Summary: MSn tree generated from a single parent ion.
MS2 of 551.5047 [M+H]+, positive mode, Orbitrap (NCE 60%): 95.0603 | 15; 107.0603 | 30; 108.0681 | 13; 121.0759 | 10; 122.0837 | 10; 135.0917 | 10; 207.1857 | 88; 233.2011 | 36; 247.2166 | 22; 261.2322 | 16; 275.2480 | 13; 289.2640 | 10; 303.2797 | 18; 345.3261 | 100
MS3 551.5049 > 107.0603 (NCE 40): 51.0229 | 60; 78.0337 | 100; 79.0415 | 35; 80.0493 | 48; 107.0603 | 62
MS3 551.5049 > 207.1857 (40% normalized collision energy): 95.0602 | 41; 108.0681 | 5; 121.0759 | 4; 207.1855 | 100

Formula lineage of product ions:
C36H63N4+ -(C30H56N2)-> C6H7N2+
C36H63N4+ -(C23H40N2)-> C13H23N2+
- Formula: C36H62N4
- What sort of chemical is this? Organoheterocyclic compounds > Pyridines and derivatives > Hydropyridines
- Structure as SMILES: CCCCCCCCN=c1ccn(CCCCCCCCCCn2ccc(=NCCCCCCCC)cc2)cc1
- What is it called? Octenidine
